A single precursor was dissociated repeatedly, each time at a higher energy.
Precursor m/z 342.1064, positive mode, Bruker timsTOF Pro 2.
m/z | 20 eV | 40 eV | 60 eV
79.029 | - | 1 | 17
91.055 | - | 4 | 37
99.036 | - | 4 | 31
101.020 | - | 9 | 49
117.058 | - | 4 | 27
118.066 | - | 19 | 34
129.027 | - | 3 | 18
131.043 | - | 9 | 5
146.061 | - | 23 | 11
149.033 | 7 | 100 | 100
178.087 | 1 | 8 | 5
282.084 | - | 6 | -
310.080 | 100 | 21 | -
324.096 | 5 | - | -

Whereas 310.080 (C14H11F3N3O2+) is the most intense fragment under gentle conditions, 149.033 (C5H4F3N2+) prevails under harsh ones.
Precursor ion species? [M+H]+
Chemical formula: C15H14F3N3O3
Any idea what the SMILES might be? COC(=O)c1ccc(C)c(NC(=O)Cn2ccc(C(F)(F)F)n2)c1
Q: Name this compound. methyl 4-methyl-3-{2-[3-(trifluoromethyl)-1H-pyrazol-1-yl]acetamido}benzoate
